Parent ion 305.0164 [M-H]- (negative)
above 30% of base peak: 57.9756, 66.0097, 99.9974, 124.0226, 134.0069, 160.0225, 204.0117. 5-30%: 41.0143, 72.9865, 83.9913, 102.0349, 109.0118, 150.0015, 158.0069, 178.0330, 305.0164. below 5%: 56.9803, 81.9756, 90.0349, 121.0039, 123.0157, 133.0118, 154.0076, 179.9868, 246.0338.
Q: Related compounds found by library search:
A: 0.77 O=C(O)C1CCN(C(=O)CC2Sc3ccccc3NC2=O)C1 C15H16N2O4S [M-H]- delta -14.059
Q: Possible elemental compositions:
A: C9H8F2N4O4S (+0.8 ppm), C8H15FO7S2 (-2.1 ppm), C7H10F3N2O6P (+2.7 ppm), C12H10N4O2S2 (-2.7 ppm); 42 CHNOPSFCl formulas within 5 ppm
Q: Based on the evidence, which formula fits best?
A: C12H10N4O2S2
Q: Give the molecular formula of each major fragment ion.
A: 204.0117 C10H6NO2S-; 160.0225 C9H6NS-; 134.0069 C7H4NS-; 124.0226 C6H6NS-; 99.9974 C2H2N3S-
Q: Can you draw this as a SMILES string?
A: O=C(CC1Sc2ccccc2NC1=O)Nc1nncs1
Q: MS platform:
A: Orbitrap ID-X, MSn scans merged into one pseudo-MS2
Q: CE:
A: merged NCE 20/30/40/60
